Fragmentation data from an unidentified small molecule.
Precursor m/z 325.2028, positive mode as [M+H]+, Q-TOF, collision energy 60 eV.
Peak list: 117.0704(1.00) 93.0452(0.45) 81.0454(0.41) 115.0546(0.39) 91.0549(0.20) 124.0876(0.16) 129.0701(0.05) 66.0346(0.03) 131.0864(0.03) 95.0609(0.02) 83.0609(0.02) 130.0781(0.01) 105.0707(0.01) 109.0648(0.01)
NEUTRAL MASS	324.1950
PRECURSOR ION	C19H25N4O+
FRAGMENTS	117.0704 C9H9+; 93.0452 C5H5N2+; 81.0454 C4H5N2+
DIAGNOSTIC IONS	91.0549 = benzyl/tropylium
FORMULA	C19H24N4O
RDBE	10
GROUPS	urea, benzene ring
SMILES	CC1CCCc2ccccc2C1NC(=O)N(C)Cc1cnccn1
NAME	1-methyl-3-{6-methyl-6,7,8,9-tetrahydro-5H-benzo[7]annulen-5-yl}-1-[(pyrazin-2-yl)methyl]urea
